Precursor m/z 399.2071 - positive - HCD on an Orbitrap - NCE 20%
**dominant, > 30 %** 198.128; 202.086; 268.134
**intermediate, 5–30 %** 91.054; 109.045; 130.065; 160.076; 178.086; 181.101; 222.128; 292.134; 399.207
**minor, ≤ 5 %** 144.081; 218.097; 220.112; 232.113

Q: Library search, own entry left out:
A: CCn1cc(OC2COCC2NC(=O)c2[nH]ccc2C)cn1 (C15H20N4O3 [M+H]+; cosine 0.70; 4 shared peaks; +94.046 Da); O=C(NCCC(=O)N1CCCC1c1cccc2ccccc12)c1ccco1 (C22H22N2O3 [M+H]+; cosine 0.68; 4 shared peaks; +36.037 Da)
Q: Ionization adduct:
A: [M+H]+
Q: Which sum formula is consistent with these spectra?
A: C26H26N2O2
Q: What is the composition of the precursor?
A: C26H27N2O2+
Q: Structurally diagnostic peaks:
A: 130.065 = indolylmethyl (quinolinium), 91.054 = benzyl/tropylium
Q: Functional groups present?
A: ester, methoxy, tertiary amine, benzene ring, indole
Q: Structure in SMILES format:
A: COC(=O)C(Cc1c[nH]c2ccccc12)N(Cc1ccccc1)Cc1ccccc1
Q: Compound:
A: TRPM8 antagonist 2
